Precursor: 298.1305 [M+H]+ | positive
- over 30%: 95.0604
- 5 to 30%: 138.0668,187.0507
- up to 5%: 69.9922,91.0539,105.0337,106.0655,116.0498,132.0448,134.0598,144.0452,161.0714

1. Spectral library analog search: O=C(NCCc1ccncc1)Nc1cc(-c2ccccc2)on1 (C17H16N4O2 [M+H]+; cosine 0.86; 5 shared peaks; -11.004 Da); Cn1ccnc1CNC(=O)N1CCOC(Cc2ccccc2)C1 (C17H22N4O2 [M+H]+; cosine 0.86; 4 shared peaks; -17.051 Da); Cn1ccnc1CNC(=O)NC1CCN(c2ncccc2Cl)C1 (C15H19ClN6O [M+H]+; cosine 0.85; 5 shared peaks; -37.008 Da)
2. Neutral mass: 297.1226
3. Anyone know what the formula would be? C15H15N5O2
4. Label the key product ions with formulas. 187.0507 C10H7N2O2+; 161.0714 C9H9N2O+; 138.0668 C6H8N3O+; 116.0498 C8H6N+; 95.0604 C5H7N2+
5. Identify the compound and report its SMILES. Cn1ccnc1CNC(=O)Nc1cc(-c2ccccc2)on1
6. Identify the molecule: 3-[(1-methyl-1H-imidazol-2-yl)methyl]-1-(5-phenyl-1,2-oxazol-3-yl)urea
7. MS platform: Bruker timsTOF Pro 2
8. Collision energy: 40 eV
9. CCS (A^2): 174.5
